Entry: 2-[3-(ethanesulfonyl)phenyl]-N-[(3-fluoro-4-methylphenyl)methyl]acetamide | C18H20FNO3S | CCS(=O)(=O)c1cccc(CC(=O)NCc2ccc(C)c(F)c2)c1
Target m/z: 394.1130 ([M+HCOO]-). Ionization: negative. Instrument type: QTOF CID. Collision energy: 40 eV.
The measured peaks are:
93.000 [104]
93.004 [73]
154.009 [668]
183.048 [1000] C9H11O2S-
CCS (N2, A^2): 186.9
